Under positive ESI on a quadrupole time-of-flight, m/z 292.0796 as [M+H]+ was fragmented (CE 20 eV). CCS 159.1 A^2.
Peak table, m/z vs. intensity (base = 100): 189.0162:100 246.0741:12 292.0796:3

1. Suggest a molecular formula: C12H12F3NO4
2. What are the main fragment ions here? 246.0741 C11H11F3NO2+, 189.0162 C8H4F3O2+
3. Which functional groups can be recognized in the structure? carboxylic acid, amide, benzene ring, trifluoromethyl
4. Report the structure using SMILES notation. CC(C(=O)O)N(C)C(=O)c1cccc(OC(F)(F)F)c1
5. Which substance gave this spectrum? 2-{N-methyl-1-[3-(trifluoromethoxy)phenyl]formamido}propanoic acid
